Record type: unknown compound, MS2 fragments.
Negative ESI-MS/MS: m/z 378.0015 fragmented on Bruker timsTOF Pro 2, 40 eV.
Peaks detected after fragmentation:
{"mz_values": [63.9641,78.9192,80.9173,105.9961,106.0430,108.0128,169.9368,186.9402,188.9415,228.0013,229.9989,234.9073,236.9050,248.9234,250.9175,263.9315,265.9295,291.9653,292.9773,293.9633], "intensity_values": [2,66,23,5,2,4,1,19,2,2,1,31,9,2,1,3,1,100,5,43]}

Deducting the [M-H]- adduct from the precursor gives 378.0015 + 1.0073 = 379.0088 Da.
Allowing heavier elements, C13H18BrNO5S fits at -0.3 ppm (RDBE 5).
Taking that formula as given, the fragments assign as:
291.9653 C9H11BrNO3S-, loss of C4H6O2
234.9073 C6H4BrO3S-, loss of C7H13NO2
108.0128 C2H6NO2S-, loss of C11H11BrO3
105.9961 C2H4NO2S-, loss of C11H13BrO3
78.9192 Br-, loss of C13H17NO5S; bromide
Possible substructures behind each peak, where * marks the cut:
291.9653 *N(CC)S(=O)(=O)c1ccc(Br)c(OC)c1
234.9073 *Oc1cc(S(*)(=O)=O)ccc1Br
108.0128 *N(CC)S(*)(=O)=O
105.9961 *N(CC)S(*)(=O)=O
Solution: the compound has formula C13H18BrNO5S and SMILES CCN(CC(C)C(=O)O)S(=O)(=O)c1ccc(Br)c(OC)c1.
